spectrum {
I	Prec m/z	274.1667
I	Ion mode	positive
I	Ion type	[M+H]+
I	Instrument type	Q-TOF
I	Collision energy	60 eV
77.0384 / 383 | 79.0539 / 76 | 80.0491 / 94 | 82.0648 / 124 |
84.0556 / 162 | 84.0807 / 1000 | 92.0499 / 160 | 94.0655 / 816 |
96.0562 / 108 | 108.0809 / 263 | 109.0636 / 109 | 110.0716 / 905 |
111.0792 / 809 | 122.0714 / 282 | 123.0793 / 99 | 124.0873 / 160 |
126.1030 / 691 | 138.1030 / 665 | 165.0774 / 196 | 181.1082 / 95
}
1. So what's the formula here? C14H19N5O
2. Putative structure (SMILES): C(NC(=O)Nc1ccccc1)c1nnc(C(C)C)n1C
